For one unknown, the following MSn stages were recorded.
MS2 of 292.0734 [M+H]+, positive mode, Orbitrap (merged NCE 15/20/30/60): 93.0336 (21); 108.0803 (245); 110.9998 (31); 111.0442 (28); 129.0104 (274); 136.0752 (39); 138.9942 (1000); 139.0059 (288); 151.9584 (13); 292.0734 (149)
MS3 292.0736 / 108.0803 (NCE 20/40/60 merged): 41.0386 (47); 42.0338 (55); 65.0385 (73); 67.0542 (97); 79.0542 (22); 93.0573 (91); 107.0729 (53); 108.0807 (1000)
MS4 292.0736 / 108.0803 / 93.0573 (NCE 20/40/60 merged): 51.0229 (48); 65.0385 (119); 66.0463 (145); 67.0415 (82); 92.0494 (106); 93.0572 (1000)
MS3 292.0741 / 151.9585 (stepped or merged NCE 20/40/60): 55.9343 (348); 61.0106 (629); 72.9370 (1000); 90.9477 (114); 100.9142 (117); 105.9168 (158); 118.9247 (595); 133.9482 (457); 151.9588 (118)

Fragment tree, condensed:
C15H15ClNO3+, minus C8H5ClO3 gives C7H10N+, minus CH3 gives C6H7N+
1. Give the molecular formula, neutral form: C15H14ClNO3
2. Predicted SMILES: O=C(O)Cc1cc(C)c(C(=O)c2ccc(Cl)cc2)n1C
3. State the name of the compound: zomepirac
